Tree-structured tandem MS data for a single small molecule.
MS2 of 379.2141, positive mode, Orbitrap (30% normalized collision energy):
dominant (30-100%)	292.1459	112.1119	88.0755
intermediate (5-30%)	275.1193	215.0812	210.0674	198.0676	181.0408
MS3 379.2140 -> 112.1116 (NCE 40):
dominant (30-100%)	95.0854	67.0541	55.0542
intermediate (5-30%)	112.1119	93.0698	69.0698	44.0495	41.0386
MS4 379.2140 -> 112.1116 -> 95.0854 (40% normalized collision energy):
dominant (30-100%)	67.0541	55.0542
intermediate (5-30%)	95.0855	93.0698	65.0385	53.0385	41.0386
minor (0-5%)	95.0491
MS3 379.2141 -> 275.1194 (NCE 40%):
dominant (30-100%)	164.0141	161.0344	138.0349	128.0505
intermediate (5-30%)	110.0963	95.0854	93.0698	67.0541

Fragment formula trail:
C19H28FN4O3+ -(C12H14FN3O3)-> C7H14N+ -(H3N)-> C7H11+
C19H28FN4O3+ -(C4H12N2O)-> C15H16FN2O2+
{"adduct": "[M+H]+", "formula": "C19H27FN4O3", "smiles": "NC(=O)c1ccc(F)c(NC(=O)NCC2(N3CCOCC3)CCCCC2)c1"}
